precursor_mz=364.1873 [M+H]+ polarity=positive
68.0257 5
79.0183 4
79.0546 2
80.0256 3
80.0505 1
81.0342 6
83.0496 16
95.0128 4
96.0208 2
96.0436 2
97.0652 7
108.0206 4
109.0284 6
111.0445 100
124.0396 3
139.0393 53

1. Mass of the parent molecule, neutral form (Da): 363.1794
2. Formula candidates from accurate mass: C18H25N3O5 (+1.7 ppm), C11H25F4N7S (-7.7 ppm), C14H21N9O3 (+9.1 ppm); 53 CHNOPSFCl formulas within 10 ppm
3. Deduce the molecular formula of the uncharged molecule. C18H25N3O5
4. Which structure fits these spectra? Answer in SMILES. COCc1ccc(C(=O)NC(c2nc(C(C)C)no2)C2CCOCC2)o1
5. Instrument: Bruker timsTOF Pro 2
6. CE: 60 eV
7. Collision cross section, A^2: 190.5
